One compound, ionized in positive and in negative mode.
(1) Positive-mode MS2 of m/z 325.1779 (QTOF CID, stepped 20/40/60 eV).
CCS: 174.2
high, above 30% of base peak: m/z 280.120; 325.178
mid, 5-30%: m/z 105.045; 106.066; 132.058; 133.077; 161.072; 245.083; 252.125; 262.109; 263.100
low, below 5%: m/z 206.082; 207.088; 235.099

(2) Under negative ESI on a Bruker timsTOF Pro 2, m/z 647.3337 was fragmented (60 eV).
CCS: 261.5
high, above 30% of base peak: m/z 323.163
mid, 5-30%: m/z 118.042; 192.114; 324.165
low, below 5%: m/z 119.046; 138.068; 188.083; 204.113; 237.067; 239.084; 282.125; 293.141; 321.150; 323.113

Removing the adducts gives 324.1706 from 325.1779 as [M+H]+; 324.1705 from 647.3337 as [2M-H]-.
{"formula": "C17H20N6O", "fragments": "from the [M+H]+ precursor, 280.120 C15H14N5O+, 262.109 C15H12N5+, 252.125 C14H14N5+, 161.072 C9H9N2O+, 133.077 C8H9N2+", "smiles": "CN(C)C(=O)c1c[nH]nc1C1CCCN(c2cccnc2C#N)C1"}
